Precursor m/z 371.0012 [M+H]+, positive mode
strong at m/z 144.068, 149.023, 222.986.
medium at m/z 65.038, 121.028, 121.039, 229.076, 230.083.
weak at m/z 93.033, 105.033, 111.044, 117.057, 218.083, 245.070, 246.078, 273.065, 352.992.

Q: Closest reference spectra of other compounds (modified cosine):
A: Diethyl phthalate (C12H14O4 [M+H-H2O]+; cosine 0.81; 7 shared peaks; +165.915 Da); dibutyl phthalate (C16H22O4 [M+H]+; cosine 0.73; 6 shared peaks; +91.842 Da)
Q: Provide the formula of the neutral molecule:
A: C17H11BrN2O3
Q: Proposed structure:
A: O=C(O)c1ccccc1C(=O)Nc1ccc(Br)c2cccnc12
Q: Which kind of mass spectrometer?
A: Orbitrap ID-X
Q: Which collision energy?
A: 60% (normalized)
